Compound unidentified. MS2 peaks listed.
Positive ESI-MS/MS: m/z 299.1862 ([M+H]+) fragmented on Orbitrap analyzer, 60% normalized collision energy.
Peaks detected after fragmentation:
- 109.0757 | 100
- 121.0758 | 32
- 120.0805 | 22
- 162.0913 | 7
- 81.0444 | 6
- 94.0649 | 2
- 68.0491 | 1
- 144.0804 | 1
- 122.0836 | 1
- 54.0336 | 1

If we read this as [M+H]+, the neutral should be 299.1862 - 1.0073 = 298.1789 Da.
Accurate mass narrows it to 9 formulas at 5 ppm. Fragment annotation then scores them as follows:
C17H22N4O -1.5 ppm, 100%
C9H24ClFN8 -2.4 ppm, 4%
C10H19FN10 +3.7 ppm, 96%
m/z 162.0913 fits C17H22N4O (as C10H12NO+) and rules out C10H19FN10.
The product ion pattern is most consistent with C17H22N4O (mass error -1.5 ppm, RDBE 9).
Sub-formulas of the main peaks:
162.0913 C10H12NO+, loss of C7H11N3
121.0758 C7H9N2+, loss of C10H14N2O
120.0805 C8H10N+, loss of C9H13N3O
109.0757 C6H9N2+, loss of C11H14N2O
81.0444 C4H5N2+, loss of C13H18N2O
Fragment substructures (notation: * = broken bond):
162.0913 *C(C)c1cccc(NC(C)=O)c1
121.0758 *Cc1cnc2n1CCC2
109.0757 *c1cnc2n1CCC2
Pretty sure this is CC(=O)Nc1cccc(C(C)NCc2cnc3n2CCC3)c1 - formula checks out as C17H22N4O.
Any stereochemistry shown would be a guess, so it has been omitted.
